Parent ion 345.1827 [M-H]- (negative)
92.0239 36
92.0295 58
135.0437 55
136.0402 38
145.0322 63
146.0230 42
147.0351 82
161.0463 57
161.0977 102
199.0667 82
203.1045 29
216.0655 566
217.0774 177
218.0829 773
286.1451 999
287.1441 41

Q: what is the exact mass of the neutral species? 346.1893. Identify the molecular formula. C19H26N2O4. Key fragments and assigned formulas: 286.1451 C17H20NO3-; 218.0829 C12H12NO3-; 216.0655 C12H10NO3-. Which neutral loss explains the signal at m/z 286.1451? C2H5NO. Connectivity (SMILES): NC(=O)CC1(O)CCCN(C(=O)c2cccc(OC3CCCC3)c2)C1. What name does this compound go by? 2-{1-[3-(cyclopentyloxy)benzoyl]-3-hydroxypiperidin-3-yl}acetamide. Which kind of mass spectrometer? Bruker timsTOF Pro 2. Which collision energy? 40 eV. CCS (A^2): 183.3.
